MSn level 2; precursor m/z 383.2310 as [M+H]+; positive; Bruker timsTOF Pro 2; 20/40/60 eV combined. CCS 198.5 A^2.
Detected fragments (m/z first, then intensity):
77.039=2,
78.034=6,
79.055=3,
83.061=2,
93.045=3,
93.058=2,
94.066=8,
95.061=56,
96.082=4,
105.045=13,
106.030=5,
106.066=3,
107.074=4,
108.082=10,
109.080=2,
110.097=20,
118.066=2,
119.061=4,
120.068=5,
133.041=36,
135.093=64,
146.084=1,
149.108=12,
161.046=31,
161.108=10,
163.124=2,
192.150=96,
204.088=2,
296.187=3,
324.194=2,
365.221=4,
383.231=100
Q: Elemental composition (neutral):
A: C19H26N8O
Q: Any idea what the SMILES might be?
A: CN(CC1CCCN(C)C1c1cnn(C)c1)C(=O)c1cnc2c(c1)nnn2C
